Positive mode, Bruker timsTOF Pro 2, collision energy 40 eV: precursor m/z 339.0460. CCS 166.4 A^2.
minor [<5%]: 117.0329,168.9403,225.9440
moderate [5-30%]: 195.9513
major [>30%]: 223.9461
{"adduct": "[M+H]+", "formula": "C13H15BrN4O2", "smiles": "CCOC1CCN(C(=O)c2cnn3cc(Br)cnc23)C1"}
